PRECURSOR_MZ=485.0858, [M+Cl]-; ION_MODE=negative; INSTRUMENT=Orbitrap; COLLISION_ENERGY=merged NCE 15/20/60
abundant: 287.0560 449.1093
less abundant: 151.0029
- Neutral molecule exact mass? 450.1162
- Looking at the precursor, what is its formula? C21H22ClO11-
- Fragment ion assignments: 449.1093 C21H21O11-, 287.0560 C15H11O6-
- Give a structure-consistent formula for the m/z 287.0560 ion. C15H11O6-
- From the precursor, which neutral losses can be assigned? ClH (hydrogen chloride) to 449.1093
- What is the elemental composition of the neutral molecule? C21H22O11
- Rings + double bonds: 11
- Chemical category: Phenylpropanoids and polyketides > Flavonoids > Flavonoid glycosides
- Biosynthesis-based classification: Shikimates and Phenylpropanoids; Flavonoids; Flavanones
- Substructures: ketone; phenol; alcohol; glycoside; benzene ring
- Proposed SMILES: O1C(CO)C(O)C(O)C(O)C1Oc1cc(O)c2c(c1)OC(c1ccc(O)c(O)c1)CC2=O
- Name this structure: Eriodictyol-7-O-glucoside
